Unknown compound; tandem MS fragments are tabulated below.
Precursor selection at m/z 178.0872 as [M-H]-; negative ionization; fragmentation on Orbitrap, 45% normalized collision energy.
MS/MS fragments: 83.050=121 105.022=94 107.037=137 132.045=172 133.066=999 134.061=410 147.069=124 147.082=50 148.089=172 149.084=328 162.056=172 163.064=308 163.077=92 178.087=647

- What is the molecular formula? C10H13NO2
- Identify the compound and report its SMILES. Cc1cc(O)c(C(C)C)cc1N=O
